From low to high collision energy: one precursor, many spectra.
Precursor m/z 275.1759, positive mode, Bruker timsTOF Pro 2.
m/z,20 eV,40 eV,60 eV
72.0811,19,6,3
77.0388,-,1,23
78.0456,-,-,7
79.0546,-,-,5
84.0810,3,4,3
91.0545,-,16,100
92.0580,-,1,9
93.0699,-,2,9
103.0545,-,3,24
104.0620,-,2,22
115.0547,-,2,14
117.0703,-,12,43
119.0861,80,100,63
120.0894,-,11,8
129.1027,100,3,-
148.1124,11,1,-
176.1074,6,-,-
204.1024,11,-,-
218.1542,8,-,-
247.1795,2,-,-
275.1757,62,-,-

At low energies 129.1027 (C6H13N2O+) dominates the spectrum; 91.0545 (C7H7+) does so at high energies.
Adduct: [M+H]+
Formula: C16H22N2O2
Smiles: Cc1ccccc1C(C)C(=O)N1CC(=O)NCC1(C)C
